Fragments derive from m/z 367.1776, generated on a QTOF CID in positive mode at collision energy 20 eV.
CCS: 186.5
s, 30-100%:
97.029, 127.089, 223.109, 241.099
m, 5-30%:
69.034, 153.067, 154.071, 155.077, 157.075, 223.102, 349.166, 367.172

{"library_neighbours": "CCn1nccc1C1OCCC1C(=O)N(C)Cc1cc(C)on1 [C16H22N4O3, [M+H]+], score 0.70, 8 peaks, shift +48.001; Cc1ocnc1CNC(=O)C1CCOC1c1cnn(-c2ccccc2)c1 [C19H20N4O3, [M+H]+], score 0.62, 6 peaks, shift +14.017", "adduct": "[M+H]+", "candidate_formulas": "C20H22N4O3 (+3.1 ppm), C12H23F5N4O3 (+3.5 ppm), C14H23N8O2P (+5.9 ppm); 62 CHNOPSFCl formulas within 10 ppm", "formula": "C20H22N4O3", "neutral_losses": "H2O (water) to 349.166", "groups": "amide; benzene ring; pyrazole", "name": "(2S,3S)-N-methyl-N-[(5-methyl-1,2-oxazol-3-yl)methyl]-2-(1-phenyl-1H-pyrazol-4-yl)oxolane-3-carboxamide", "smiles": "Cc1cc(CN(C)C(=O)C2CCOC2c2cnn(-c3ccccc3)c2)no1"}
